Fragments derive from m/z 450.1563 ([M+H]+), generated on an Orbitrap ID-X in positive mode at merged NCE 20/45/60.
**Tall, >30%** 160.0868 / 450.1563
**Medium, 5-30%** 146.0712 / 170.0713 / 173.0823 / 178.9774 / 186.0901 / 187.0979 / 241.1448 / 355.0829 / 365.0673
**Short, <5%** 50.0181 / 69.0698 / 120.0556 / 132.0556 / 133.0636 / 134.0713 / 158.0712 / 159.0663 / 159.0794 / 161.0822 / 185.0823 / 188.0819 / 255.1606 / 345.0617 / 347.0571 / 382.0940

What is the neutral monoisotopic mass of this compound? 449.1497
Fragment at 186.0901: C10H10N4+
Predicted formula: C21H22F3N5OS
Translate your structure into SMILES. O=C(c1ccc(C(F)(F)F)s1)N1CCC2(C1)Nc1cccnc1N=C2NC1CCCC1
